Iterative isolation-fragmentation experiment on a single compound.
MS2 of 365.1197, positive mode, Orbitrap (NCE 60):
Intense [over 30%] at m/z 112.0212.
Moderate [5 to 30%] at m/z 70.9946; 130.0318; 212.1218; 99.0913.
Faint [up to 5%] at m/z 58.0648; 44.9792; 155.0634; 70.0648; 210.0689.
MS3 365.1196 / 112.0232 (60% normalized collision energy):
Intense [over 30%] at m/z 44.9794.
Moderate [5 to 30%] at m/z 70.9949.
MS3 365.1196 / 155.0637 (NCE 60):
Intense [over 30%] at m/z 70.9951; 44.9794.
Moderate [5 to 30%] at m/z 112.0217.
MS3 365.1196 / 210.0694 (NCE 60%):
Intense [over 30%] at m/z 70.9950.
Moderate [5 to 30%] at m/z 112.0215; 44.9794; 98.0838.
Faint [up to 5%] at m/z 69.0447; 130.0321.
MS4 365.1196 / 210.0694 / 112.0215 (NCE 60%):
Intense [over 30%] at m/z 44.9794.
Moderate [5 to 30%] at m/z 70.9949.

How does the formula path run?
C17H22ClN4OS+, minus C10H11ClN2O gives C7H11N2S+
C17H22ClN4OS+, minus C8H10ClN gives C9H12N3OS+, minus C4H6N2O gives C5H6NS+
1. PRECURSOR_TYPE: [M+H]+
2. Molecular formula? C17H21ClN4OS
3. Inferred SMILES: Cc1nc(CN2CCCN(C(=O)Nc3cccc(Cl)c3)CC2)cs1
